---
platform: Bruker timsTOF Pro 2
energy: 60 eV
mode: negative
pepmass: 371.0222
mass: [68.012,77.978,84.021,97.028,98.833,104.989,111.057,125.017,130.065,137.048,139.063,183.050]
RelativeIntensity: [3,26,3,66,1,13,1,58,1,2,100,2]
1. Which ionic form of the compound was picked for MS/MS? [M-H]-
2. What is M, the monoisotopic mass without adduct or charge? 372.0295
3. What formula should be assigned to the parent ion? C13H12ClN4O5S-
4. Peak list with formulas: 139.063 C5H7N4O-; 125.017 C7H6Cl-; 77.978 CH2O2S-
5. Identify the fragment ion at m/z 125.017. C7H6Cl-
6. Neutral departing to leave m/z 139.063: C8H5ClO4S
7. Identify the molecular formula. C13H13ClN4O5S
8. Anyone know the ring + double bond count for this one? 9
9. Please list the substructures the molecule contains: carboxylic acid, sulfonamide, benzene ring, aryl chloride
10. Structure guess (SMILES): OC(=O)C1Cn2c(n[nH]c2=O)CN1S(=O)(=O)Cc1ccccc1Cl
